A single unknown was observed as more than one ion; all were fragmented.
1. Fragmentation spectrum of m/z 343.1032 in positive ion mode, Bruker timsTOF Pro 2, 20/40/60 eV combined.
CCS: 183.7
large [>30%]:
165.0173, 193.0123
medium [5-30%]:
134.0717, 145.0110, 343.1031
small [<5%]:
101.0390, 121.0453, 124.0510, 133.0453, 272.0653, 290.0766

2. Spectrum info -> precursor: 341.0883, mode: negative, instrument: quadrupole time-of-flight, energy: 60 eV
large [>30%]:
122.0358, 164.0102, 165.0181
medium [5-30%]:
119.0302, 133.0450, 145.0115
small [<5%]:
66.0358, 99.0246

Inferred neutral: 342.0959 from 343.1032 as [M+H]+; 342.0956 from 341.0883 as [M-H]-
Assigned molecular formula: C17H15FN4OS. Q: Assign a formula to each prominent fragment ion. from the [M-H]- precursor, 165.0181 C9H6FS-, 164.0102 C9H5FS-, 145.0115 C9H5S-, 122.0358 C5H4N3O-. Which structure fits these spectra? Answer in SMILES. Cc1cc(NC(=O)c2sc3ccc(F)cc3c2C)n(CCC#N)n1.
